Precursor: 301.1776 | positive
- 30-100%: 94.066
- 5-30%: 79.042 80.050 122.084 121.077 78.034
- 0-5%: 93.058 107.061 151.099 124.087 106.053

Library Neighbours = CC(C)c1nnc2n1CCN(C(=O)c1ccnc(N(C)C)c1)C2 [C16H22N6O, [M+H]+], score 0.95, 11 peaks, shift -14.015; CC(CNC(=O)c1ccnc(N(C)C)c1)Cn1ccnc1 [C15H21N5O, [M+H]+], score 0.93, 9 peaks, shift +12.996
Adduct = [M+H]+
Candidate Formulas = C15H20N6O (+1.5 ppm), C11H25FN2O6 (+2.2 ppm), C20H22F2 (+4.6 ppm), C12H24N6OS (-9.7 ppm); 22 CHNOPSFCl formulas within 10 ppm
Formula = C15H20N6O
Smiles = CCc1nnc2n1CCN(C(=O)c1ccnc(N(C)C)c1)C2
Instrument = Bruker timsTOF Pro 2
Collision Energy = 60 eV
Ccs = 178.5
